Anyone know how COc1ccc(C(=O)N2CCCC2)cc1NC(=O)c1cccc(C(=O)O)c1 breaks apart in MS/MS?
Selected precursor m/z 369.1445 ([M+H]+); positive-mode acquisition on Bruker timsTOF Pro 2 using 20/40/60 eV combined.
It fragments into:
Tall (above 30% of base peak): 149.0244 [C8H5O3+] / 282.0772 [C16H12NO4+] / 351.1343 [C20H19N2O4+] / 369.1449 [C20H21N2O5+]. Medium (5-30%): 121.0292 [C7H5O2+] / 238.0506 [C14H8NO3+] / 298.0720 [C16H12NO5+]. Short (below 5%): 133.0289 [C8H5O2+] / 198.0557 [C12H8NO2+] / 211.0641 [C13H9NO2+] / 239.0575.
CCS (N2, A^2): 195.2
